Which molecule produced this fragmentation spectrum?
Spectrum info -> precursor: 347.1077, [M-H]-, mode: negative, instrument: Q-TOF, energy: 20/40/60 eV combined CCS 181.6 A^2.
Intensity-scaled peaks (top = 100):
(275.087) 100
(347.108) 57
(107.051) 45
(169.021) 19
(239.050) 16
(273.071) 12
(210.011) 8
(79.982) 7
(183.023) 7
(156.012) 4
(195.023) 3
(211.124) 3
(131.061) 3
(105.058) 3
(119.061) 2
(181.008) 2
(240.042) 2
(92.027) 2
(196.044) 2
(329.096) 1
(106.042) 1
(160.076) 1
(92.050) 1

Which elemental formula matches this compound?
C17H20N2O4S
Structure, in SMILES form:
Cc1cccc(OC(C)C(=O)NCc2cccc(S(N)(=O)=O)c2)c1
